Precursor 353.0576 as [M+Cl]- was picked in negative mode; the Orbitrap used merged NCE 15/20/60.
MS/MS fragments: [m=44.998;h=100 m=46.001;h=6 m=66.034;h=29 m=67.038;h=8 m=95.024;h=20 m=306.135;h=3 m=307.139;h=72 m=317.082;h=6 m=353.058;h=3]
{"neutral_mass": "318.0884", "precursor_ion": "C15H15Cl2N4O2-", "fragments": "317.082 C15H14ClN4O2-; 95.024 C4H3N2O-; 66.034 C4H4N-", "formula": "C15H15ClN4O2", "rdbe": "10", "smiles": "O=C(Nc1ccc(Cl)cc1)N1CCC(Oc2ccncn2)C1"}
